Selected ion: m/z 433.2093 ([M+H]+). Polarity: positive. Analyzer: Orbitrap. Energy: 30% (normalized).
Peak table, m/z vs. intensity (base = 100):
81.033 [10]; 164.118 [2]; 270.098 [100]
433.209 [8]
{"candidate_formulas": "C22H24N8O2 (-0.5 ppm), C14H28N10O4S (+1.0 ppm), C27H26F2N2O (+1.6 ppm), C16H34F2N4O3S2 (-4.7 ppm); 72 CHNOPSFCl formulas within 5 ppm", "formula": "C22H24N8O2", "fragments": "270.098 C13H12N5O2+; 81.033 C5H5O+", "smiles": "n1c(NCc2ccco2)ccc2nnc(CCC(=O)N3CCN(c4ccccn4)CC3)n12"}
